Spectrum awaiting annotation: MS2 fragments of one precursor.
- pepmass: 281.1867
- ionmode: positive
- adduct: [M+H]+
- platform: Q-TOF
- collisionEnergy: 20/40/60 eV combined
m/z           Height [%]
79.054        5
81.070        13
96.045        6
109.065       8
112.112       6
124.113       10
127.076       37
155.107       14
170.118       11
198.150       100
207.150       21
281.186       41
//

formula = C15H24N2O3
smiles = CCOC(=O)C1(C(C)C)CCN(Cc2ncc(C)o2)C1
